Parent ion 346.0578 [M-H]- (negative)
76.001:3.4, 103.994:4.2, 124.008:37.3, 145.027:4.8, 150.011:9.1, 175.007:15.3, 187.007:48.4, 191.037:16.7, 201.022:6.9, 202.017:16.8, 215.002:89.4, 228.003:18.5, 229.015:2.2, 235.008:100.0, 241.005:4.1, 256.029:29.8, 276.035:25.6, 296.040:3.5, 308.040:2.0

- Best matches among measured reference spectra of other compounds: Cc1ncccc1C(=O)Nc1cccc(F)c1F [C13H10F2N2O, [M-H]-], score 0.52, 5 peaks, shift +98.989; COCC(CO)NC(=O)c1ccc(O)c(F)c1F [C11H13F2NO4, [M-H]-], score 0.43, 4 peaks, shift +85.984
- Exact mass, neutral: 347.0648
- Which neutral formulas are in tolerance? C14H13ClF3N3O2 (+0.7 ppm), C11H23Cl2N3OS2 (-2.5 ppm), C15H14N3O5P (-5.9 ppm), C9H13F4N5O3S (-7.0 ppm); 97 CHNOPSFCl formulas within 10 ppm
- MolecularFormula: C14H13ClF3N3O2
- For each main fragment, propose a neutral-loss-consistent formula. 276.035 C13H8ClFN3O-; 215.002 C11H4ClN2O-; 202.017 C10H5ClN3-; 201.022 C11H6ClN2-; 191.037 C10H8ClN2-; 187.007 C10H4ClN2-; 175.007 C9H4ClN2-; 103.994 C3F2NO-
- Determine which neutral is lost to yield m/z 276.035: CH4F2O
- RDB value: 8
- Canonical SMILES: O=C(NC(CO)C(F)(F)F)c1cn(-c2ccc(Cl)cc2)nc1C
- Instrument: Bruker timsTOF Pro 2
- Collision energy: 40 eV
- CCS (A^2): 177.0
